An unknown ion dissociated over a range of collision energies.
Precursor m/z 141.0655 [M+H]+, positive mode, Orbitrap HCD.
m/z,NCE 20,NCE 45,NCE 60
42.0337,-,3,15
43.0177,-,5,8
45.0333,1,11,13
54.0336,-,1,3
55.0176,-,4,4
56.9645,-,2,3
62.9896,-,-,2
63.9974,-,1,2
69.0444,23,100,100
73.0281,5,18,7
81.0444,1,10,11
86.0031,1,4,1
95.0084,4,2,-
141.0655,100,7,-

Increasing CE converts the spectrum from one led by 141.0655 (C6H9N2O2+) to one led by 69.0444 (C3H5N2+).
- Peak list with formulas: 81.0444 C4H5N2+, 73.0281 C3H5O2+, 69.0444 C3H5N2+, 45.0333 C2H5O+
- Determine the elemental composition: C6H8N2O2
- Structural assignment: O=C(O)CCn1ccnc1
